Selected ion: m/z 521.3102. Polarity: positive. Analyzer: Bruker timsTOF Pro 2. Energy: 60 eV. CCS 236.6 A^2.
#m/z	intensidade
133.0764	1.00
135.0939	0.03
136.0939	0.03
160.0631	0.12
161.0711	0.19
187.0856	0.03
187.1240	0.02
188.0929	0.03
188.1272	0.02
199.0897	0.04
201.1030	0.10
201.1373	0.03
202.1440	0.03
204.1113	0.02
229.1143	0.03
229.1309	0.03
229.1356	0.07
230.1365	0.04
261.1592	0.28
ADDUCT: [2M+H]+
NEUTRAL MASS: 260.1525
FORMULA: C15H20N2O2
GROUPS: amide, methoxy, aniline nitrogen, benzene ring
SMILES: COC1(CC(=O)Nc2ccc3c(c2)CCN3)CCC1
